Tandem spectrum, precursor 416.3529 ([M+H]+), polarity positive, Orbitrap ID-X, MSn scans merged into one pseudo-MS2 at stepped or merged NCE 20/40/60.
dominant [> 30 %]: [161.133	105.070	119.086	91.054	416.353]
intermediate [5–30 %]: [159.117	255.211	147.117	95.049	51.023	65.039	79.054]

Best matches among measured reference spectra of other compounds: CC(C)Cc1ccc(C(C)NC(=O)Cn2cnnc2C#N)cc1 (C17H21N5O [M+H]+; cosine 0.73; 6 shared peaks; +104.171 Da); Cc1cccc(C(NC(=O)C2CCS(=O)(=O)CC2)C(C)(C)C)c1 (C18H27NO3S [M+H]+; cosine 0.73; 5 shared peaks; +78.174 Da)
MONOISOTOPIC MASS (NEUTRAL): 415.3450
Which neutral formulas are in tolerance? C20H45N7S (-0.2 ppm), C27H45NO2 (+1.4 ppm), C22H46ClN5 (+3.5 ppm); 4 CHNOPSFCl formulas within 5 ppm
State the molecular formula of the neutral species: C27H45NO2
MS2 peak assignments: 161.133 C12H17+; 159.117 C12H15+; 119.086 C9H11+; 105.070 C8H9+; 91.054 C7H7+
functional_groups: alcohol; secondary amine; piperidine; steroid-type tetracycle
Give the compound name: Tomatidine
Structure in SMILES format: CC1CCC2(NC1)OC1CC3C4CCC5CC(O)CCC5(C)C4CCC3(C)C1C2C
Known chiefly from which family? Solanaceae
